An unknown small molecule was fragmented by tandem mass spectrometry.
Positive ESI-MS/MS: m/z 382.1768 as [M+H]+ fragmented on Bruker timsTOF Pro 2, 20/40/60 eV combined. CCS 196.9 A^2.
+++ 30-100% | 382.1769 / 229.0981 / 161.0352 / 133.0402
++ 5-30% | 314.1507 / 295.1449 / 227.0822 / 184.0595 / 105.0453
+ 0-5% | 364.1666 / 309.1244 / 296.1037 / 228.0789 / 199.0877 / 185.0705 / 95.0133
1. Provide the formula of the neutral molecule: C21H23N3O4
2. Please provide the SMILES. O=C(c1ccc2c(c1)[nH]c(=O)n2C1CCCC1)N1CCOC(c2ccco2)C1
